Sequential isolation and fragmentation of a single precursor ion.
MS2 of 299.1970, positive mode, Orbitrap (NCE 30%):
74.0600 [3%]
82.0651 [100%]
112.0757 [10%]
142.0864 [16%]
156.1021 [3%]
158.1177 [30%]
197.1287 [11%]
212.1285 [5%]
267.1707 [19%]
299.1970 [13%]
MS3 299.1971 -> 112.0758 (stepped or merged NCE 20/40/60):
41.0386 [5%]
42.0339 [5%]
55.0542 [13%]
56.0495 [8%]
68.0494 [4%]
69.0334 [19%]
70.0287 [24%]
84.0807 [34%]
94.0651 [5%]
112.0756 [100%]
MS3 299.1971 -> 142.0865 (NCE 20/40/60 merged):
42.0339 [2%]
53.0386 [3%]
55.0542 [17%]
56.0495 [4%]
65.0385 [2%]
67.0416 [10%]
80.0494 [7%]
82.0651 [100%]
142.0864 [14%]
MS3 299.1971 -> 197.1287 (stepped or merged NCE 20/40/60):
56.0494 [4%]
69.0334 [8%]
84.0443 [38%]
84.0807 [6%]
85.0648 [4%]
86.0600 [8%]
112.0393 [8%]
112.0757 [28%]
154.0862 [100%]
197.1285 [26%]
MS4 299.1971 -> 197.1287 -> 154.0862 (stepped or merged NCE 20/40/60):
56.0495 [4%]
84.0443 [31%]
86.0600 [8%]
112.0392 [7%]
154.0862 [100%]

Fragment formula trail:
C15H27N2O4+ -(C9H17NO3)-> C6H10NO+
C15H27N2O4+ -(C8H15NO2)-> C7H12NO2+
C15H27N2O4+ -(C5H10O2)-> C10H17N2O2+ -(C2H5N)-> C8H12NO2+
Adduct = [M+H]+
Formula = C15H26N2O4
Smiles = CON1CCC(C(=O)N2CCOC(C3CCCO3)C2)CC1
